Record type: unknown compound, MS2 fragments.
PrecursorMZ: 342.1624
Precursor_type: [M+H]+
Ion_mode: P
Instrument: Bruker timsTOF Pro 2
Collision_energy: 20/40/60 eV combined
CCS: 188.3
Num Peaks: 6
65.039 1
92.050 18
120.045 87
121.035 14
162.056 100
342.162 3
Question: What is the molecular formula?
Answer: C19H20FN3O2
Question: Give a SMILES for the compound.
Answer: CC(=O)Nc1ccc(C(=O)N2CCN(c3ccccc3F)CC2)cc1
Question: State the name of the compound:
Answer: N-{4-[4-(2-fluorophenyl)piperazine-1-carbonyl]phenyl}acetamide
